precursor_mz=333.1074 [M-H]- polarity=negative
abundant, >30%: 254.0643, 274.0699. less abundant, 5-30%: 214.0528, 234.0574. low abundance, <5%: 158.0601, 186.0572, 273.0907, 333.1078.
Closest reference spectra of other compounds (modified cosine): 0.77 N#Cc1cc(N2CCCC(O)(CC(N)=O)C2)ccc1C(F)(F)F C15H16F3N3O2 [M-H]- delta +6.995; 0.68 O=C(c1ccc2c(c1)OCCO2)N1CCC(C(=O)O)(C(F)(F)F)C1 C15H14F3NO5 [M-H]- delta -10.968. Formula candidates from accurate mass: C14H17F3N2O4 (+1.9 ppm), C11H18N4O8 (+6.6 ppm), C13H15FN8S (+6.7 ppm), C11H21F3N2O4S (-8.2 ppm); 74 CHNOPSFCl formulas within 10 ppm. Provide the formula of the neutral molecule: C14H17F3N2O4. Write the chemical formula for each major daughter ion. 274.0699 C12H11F3NO3-; 234.0574 C12H9FNO3-. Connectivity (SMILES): Cc1cc(C(=O)N2CCCC(O)(CC(N)=O)C2)c(C(F)(F)F)o1. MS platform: Bruker timsTOF Pro 2. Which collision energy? 20 eV. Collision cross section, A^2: 168.2.
